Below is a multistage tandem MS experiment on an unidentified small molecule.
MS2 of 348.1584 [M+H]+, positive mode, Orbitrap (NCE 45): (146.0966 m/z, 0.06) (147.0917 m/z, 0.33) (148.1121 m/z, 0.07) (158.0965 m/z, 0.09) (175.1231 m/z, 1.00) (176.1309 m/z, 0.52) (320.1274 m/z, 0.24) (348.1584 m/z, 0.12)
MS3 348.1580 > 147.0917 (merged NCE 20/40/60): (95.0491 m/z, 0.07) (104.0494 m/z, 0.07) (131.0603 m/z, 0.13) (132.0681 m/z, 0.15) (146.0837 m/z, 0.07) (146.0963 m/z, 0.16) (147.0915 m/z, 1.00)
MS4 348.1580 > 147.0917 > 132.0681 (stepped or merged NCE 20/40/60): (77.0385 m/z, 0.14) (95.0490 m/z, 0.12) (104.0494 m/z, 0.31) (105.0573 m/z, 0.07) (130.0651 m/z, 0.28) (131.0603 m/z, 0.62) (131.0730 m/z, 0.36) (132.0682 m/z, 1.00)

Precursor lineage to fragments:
C17H23ClN5O+ -(C8H12ClN3O)-> C9H11N2+ -(CH3)-> C8H8N2+
Q: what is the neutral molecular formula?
C17H22ClN5O
Output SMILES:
CCOc1nc(NCc2cc(C)nc(N3CCCC3)c2)ncc1Cl
